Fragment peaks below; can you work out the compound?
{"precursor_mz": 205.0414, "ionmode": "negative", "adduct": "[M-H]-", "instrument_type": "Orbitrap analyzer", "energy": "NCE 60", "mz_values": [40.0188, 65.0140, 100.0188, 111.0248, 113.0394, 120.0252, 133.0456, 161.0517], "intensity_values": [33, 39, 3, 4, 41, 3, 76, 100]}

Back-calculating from [M-H]-, 205.0414 + 1.0073 yields a neutral mass of 206.0487 Da.
5 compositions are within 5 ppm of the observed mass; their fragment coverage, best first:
C10H7FN2O2 -2.3 ppm, 100%
C5H8ClFN6 +1.8 ppm, 39%
C13H6N2O +3.2 ppm, 39%
Assigning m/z 161.0517 as C9H6FN2- works for C10H7FN2O2; the same peak has no subformula in C13H6N2O.
C10H7FN2O2 accounts for the largest share of fragment intensity and is selected (-2.3 ppm, RDBE 8).
Assign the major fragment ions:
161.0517 C9H6FN2-, loss of carbon dioxide (CO2)
65.0140 C3HN2-, loss of C7H5FO2
Give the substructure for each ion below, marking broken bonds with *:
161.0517 *c1cn[nH]c1-c1ccc(F)cc1
65.0140 *c1cn[nH]c1*
Final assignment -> 3-(4-fluorophenyl)-1H-pyrazole-4-carboxylic acid, C10H7FN2O2, O=C(O)c1cn[nH]c1-c1ccc(F)cc1
